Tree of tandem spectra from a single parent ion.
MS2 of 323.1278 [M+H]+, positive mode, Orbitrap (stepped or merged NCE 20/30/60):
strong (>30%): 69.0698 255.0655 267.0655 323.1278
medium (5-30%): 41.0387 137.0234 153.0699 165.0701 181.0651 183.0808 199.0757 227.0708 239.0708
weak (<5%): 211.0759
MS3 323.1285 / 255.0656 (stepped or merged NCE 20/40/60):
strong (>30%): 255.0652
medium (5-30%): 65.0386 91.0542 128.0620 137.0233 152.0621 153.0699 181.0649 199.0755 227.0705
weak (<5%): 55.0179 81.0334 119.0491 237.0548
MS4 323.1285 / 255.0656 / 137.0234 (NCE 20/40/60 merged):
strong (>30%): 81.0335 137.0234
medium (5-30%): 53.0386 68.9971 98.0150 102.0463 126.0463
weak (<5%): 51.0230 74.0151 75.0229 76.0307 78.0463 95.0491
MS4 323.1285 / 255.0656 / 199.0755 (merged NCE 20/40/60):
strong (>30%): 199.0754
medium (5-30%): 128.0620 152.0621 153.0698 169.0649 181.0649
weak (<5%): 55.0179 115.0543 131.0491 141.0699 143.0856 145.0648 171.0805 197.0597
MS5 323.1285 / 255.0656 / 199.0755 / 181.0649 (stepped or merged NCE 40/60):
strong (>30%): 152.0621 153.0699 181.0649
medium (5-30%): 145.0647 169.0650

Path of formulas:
C20H19O4+, minus C5H8 gives C15H11O4+, minus C2O2 gives C13H11O2+, minus H2O gives C13H9O+
Formula: C20H18O4
Np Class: Shikimates and Phenylpropanoids / Isoflavonoids / Isoflavones
Smiles: C(C)(C)=CCc1cc(-c2coc3cc(O)ccc3c2=O)ccc1O
Name: Neobavaisoflavone
